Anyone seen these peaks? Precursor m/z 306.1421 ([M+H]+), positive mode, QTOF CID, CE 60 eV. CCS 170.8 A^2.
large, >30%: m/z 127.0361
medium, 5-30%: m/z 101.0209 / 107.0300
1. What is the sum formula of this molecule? C16H17F2N3O
2. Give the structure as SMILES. Fc1cccc(F)c1CN1CCC(Oc2cnccn2)CC1
3. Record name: 2-({1-[(2,6-difluorophenyl)methyl]piperidin-4-yl}oxy)pyrazine
